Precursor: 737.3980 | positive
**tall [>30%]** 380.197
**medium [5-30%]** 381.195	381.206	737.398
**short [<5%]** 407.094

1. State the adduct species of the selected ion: [2M+Na]+
2. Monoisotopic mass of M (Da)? 357.2052
3. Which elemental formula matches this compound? C20H27N3O3
4. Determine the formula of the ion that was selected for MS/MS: C40H54N6NaO6+
5. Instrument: Bruker timsTOF Pro 2
6. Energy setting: 20 eV
7. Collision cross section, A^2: 257.7
